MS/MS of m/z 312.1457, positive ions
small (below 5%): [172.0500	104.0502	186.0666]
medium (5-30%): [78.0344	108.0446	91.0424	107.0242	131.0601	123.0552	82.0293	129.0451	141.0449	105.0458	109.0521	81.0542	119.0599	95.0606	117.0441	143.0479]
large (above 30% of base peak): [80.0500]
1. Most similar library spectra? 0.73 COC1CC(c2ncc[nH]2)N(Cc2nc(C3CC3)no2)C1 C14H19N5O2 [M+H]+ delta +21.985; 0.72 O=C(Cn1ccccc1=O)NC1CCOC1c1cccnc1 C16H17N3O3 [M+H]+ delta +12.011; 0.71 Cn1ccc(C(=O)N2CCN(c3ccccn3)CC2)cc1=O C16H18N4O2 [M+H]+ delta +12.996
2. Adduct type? [M+H]+
3. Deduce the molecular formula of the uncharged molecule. C16H17N5O2
4. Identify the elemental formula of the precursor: C16H18N5O2+
5. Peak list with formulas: 108.0446 C6H6NO+, 80.0500 C5H6N+, 78.0344 C5H4N+
6. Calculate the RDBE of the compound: 11
7. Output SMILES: c1cc(CNc2ncnc3onc(C)c23)cc(OCC2CC2)n1
8. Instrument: Bruker timsTOF Pro 2
9. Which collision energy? 60 eV
10. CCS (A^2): 177.4
